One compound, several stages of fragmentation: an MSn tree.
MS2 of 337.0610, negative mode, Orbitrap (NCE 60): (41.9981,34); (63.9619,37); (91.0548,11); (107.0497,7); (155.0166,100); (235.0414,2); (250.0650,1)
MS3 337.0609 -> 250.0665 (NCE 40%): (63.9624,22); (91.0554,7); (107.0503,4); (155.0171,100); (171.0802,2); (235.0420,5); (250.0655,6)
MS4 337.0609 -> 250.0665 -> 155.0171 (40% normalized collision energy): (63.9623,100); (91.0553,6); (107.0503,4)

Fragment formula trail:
C13H13N4O5S- -(C2HNO3)-> C11H12N3O2S- -(C4H5N3)-> C7H7O2S-
Q: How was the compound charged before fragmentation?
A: [M-H]-
Q: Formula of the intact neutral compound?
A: C13H14N4O5S
Q: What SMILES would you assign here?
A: Cc1cc(S(=O)(=O)Nc2cnn(CC(N)=O)c2)ccc1C(=O)O
